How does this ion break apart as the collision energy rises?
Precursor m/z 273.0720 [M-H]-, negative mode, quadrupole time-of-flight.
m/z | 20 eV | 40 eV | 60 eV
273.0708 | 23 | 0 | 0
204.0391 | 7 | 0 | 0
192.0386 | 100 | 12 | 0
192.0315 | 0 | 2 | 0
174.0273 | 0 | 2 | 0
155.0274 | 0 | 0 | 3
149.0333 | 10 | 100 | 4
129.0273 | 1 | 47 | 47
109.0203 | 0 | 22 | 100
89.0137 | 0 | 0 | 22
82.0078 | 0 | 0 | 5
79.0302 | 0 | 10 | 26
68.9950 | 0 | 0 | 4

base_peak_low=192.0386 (C6H5F3N3O-); base_peak_high=109.0203 (C5H2FN2-)
formula: C9H9F3N6O
smiles: Cc1c(C(F)(F)F)n[nH]c1C(=O)NCc1c[nH]nn1
